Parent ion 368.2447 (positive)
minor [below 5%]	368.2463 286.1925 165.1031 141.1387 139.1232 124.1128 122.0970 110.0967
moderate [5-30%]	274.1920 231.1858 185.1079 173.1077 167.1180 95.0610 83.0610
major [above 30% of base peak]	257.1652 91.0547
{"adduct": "[M+H]+", "formula": "C21H29N5O", "diagnostic_ions": "91.0547 = benzyl/tropylium", "groups": "tertiary amine, urea, benzene ring, piperidine, pyrrolidine, pyrazole", "smiles": "Cc1n[nH]cc1CNC(=O)N1CCC2(CCN(Cc3ccccc3)CC2)C1", "instrument": "Bruker timsTOF Pro 2", "collision_energy": "40 eV", "ccs": "196.1"}
